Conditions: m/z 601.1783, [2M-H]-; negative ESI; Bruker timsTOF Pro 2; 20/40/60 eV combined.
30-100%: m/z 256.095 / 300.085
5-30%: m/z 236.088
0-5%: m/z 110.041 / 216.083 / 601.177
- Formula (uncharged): C14H14F3NO3
- Index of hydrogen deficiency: 7
- Contained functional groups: carboxylic acid; amide; benzene ring; aryl fluoride
- Predicted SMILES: C1(C(=O)Nc2ccc(F)c(C(=O)O)c2)CCC(F)(F)CC1
- Any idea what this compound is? 5-(4,4-difluorocyclohexaneamido)-2-fluorobenzoic acid
